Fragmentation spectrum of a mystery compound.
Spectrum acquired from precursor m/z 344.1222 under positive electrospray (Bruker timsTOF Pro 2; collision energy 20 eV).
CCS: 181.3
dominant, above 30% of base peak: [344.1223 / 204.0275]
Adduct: [M+H]+. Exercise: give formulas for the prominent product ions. 204.0275 C8H5F3NO2+. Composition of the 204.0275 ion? C8H5F3NO2+. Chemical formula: C15H16F3N3O3. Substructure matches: amide, lactam, pyridine, piperidine, trifluoromethyl. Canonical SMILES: O=C1NCC2C1CCCN2C(=O)c1ccc(OCC(F)(F)F)nc1. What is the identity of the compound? (4aR,7aS)-1-[6-(2,2,2-trifluoroethoxy)pyridine-3-carbonyl]-octahydro-1H-pyrrolo[3,4-b]pyridin-5-one.
